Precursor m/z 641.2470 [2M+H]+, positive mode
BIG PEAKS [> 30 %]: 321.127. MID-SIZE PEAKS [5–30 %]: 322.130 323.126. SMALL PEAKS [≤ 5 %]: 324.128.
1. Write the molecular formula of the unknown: C16H20N2O3S
2. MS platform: Bruker timsTOF Pro 2
3. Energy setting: 20 eV
4. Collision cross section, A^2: 244.0
